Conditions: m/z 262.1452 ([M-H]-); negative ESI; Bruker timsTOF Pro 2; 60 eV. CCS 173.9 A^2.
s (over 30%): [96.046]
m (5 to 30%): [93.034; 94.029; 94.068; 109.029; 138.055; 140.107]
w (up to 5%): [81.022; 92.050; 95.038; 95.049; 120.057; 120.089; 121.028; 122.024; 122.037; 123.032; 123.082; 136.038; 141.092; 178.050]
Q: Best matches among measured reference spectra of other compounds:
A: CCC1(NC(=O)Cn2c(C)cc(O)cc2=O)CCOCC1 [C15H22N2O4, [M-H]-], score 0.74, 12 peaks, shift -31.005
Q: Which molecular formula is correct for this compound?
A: C15H21NO3
Q: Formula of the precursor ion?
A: C15H20NO3-
Q: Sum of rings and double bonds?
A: 6
Q: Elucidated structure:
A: O=C(CC1CCCCC1)NCc1cc(O)cc(O)c1
